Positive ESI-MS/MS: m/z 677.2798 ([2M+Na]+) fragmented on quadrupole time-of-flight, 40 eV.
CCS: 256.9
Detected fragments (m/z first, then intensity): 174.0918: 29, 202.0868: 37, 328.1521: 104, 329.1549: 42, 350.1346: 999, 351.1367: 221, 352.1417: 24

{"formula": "C15H17N7O2", "fragments": "350.1346 C15H17N7NaO2+", "name": "N-(1-hydroxy-3-phenylpropan-2-yl)-5-methyl-1-(4H-1,2,4-triazol-3-yl)-1H-1,2,4-triazole-3-carboxamide", "smiles": "Cc1nc(C(=O)NC(CO)Cc2ccccc2)nn1-c1nnc[nH]1"}
